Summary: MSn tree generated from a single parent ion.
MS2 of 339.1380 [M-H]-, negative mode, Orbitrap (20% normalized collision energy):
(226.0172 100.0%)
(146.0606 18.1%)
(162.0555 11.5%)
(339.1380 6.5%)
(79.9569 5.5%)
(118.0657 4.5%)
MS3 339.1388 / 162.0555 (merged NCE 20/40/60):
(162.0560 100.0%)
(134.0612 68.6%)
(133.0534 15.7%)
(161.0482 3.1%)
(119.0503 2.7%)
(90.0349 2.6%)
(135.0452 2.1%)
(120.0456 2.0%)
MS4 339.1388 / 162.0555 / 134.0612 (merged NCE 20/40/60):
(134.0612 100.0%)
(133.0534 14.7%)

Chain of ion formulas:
C16H23N2O4S-, minus C7H15NO2S gives C9H8NO2-, minus CO gives C8H8NO-
FORMULA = C16H24N2O4S
SMILES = N(C)(C1CCCCC1)S(=O)(=O)Nc1cccc(CCC(=O)O)c1
